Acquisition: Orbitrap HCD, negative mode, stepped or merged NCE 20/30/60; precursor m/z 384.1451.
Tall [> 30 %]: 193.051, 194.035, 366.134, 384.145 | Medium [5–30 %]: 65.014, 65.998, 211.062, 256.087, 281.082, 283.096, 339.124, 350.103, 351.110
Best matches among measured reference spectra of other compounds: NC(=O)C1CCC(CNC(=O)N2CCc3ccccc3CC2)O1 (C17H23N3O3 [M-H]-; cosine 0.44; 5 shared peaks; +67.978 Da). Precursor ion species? [M-H]-. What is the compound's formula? C22H19N5O2. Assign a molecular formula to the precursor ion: C22H18N5O2-. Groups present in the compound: amide, ketone, nitrile, benzene ring, pyrazole. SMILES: Cc1ccc(C(=O)NC2CC2)cc1-n1ncc(C(=O)c2cccc(C#N)c2)c1N. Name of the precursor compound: Acumapimod.
